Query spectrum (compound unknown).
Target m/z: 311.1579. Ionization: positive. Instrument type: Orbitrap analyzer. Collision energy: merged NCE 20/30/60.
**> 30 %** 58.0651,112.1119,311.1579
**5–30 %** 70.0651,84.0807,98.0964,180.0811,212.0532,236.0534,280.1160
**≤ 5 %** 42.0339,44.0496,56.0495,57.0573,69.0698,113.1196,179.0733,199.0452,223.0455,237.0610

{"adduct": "[M+H]+", "neutral_mass": "310.1504", "precursor_ion": "C19H23N2S+", "fragments": "212.0532 C13H10NS+, 180.0811 C13H10N+, 112.1119 C7H14N+, 70.0651 C4H8N+, 58.0651 C3H8N+", "diagnostic_ions": "84.0807 = tetrahydropyridinium (piperidine type)", "formula": "C19H22N2S", "rdbe": "10", "class": "Phenothiazines", "groups": "tertiary amine; aniline nitrogen; benzene ring; piperidine", "smiles": "CN1CCCC(CN2c3ccccc3Sc3ccccc32)C1", "name": "Pecazine"}
